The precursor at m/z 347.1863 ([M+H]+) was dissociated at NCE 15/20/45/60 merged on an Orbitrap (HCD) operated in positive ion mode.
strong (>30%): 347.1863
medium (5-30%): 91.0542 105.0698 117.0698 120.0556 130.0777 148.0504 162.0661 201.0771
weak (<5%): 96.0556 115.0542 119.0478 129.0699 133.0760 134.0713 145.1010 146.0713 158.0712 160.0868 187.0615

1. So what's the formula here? C21H22N4O
2. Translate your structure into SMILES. C1(c2ccccc2C)CC(N(C(=O)c2cnc3nccn3c2)C2CC2)C1
